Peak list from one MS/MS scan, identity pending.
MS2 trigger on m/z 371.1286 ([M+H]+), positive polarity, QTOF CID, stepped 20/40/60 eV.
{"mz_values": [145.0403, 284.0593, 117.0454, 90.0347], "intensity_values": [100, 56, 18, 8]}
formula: C19H19ClN4O2
smiles: O=C(Nc1ccc(CN2CCOCC2)c(Cl)c1)c1cccc2cn[nH]c12
name: N-{3-chloro-4-[(morpholin-4-yl)methyl]phenyl}-1H-indazole-7-carboxamide
